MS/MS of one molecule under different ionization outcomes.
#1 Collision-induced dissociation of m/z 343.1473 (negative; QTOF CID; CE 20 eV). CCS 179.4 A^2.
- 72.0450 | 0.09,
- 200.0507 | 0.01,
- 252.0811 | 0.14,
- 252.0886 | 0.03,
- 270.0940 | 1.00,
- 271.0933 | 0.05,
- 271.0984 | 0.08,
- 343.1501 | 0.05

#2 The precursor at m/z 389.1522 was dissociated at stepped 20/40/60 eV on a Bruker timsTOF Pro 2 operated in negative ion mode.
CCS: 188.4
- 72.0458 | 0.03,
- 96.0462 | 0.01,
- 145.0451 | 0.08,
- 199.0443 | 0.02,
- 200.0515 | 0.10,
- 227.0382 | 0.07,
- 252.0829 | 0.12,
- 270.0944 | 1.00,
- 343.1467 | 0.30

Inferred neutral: 344.1546 from 343.1473 as [M-H]-, 344.1540 from 389.1522 as [M+HCOO]-
Formula: C19H21FN2O3
Fragments: from the [M-H]- precursor, 270.0940 C16H13FNO2-, 252.0886 C15H12N2O2-, 72.0450 C3H6NO-
Smiles: CNC(=O)CC1(O)CCCN(C(=O)c2ccc(F)c3ccccc23)C1
